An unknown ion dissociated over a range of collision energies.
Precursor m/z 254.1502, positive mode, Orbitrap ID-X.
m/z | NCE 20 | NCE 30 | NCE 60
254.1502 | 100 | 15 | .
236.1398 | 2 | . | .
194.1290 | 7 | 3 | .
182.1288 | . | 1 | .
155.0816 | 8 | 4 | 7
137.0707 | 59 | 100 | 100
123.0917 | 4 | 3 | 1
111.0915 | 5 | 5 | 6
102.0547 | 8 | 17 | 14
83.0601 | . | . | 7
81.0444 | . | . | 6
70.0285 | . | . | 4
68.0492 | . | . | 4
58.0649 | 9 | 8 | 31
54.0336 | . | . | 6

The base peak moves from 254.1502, C12H20N3O3+, at the lowest energy to 137.0707, C7H9N2O+, at the highest.
adduct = [M+H]+
fragments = 137.0707 C7H9N2O+, 102.0547 C4H8NO2+, 58.0649 C3H8N+
formula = C12H19N3O3
smiles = C(=O)(c1cc(CC)nn1C)N(CC)CCC(=O)O
